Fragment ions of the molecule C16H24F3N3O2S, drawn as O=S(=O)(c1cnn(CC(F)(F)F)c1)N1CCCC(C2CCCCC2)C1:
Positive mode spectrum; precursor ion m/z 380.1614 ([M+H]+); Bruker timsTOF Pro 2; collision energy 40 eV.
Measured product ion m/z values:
large (> 30 %): 212.9944 | medium (5–30 %): 84.0815 / 95.0859 / 109.1020 / 110.0220 / 124.1131 / 166.1599 / 242.0210
